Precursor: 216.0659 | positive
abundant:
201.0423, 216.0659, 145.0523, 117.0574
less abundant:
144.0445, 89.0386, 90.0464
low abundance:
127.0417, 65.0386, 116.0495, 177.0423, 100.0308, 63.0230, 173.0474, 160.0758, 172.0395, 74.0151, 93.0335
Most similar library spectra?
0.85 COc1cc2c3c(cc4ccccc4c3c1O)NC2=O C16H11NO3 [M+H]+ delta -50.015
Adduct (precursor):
[M+H]+
What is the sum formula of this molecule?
C12H9NO3
Fragmentation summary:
201.0423 C11H7NO3+
Precursor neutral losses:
CH3 (a methyl radical) to 201.0423
Compound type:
Organoheterocyclic compounds > Quinolines and derivatives > Furanoquinolines
Enter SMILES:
COc1c2ccoc2nc2c(O)cccc12
Common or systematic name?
Robustine
Which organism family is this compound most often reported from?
Rutaceae
Which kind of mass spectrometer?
Orbitrap ID-X, MSn scans merged into one pseudo-MS2
Which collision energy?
merged NCE 20/40/45/60
